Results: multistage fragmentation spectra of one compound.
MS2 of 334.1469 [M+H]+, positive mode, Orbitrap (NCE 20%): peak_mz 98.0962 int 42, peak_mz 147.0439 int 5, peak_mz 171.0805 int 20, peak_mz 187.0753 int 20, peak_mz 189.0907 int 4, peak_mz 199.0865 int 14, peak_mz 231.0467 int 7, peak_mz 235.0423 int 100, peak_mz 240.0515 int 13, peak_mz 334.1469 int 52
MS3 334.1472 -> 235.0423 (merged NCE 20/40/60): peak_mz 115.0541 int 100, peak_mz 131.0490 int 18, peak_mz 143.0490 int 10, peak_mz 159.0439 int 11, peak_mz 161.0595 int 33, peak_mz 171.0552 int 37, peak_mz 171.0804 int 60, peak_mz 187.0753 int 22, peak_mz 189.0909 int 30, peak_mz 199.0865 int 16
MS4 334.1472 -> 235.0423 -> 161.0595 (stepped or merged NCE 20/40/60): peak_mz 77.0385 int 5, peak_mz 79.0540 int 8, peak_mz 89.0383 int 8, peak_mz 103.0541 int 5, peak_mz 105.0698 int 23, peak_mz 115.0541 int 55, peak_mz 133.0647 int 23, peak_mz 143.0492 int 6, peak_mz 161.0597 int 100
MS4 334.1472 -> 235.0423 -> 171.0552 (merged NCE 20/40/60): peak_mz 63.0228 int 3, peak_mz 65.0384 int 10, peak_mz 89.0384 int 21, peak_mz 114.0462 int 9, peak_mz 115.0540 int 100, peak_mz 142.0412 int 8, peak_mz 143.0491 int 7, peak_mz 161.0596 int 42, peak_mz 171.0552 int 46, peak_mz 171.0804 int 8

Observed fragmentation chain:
C18H24NO3S+ -(C6H13N)-> C12H11O3S+
Empirical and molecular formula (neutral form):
C18H23NO3S
Assigned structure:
CCOc1ccc2cc(S(=O)(=O)N3CCCCCC3)ccc2c1
